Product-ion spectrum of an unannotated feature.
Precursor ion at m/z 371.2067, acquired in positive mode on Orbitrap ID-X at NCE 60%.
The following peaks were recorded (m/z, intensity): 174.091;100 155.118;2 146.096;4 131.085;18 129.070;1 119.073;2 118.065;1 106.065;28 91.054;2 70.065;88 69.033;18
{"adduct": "[M+H]+", "formula": "C20H26N4O3", "smiles": "O=C1CCCN1c1ccc(CNC(=O)N2CCCC2C(=O)NC2CC2)cc1"}
